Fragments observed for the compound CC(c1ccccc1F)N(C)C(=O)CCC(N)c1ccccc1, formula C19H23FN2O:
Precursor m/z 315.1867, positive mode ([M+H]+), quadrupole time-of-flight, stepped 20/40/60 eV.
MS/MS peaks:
strong (>30%): 103.055 [C8H7+] 123.061 [C8H8F+] 176.107 [C11H14NO+] 298.161 [C19H21FNO+]
medium (5-30%): 77.039 [C6H5+] 91.054 [C7H7+] 117.070 [C9H9+] 127.054 [C10H7+]
weak (<5%): 102.046 [C8H6+] 115.054 [C9H7+] 119.086 [C9H11+] 134.096 [C9H12N+] 145.065 [C10H9O+]
